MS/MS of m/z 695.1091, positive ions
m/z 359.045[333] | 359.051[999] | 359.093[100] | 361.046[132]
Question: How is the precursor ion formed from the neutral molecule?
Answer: [2M+Na]+
Question: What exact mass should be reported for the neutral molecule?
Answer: 336.0602
Question: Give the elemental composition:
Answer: C15H16N2O3S2
Question: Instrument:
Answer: Bruker timsTOF Pro 2
Question: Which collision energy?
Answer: 60 eV
Question: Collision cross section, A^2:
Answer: 238.2
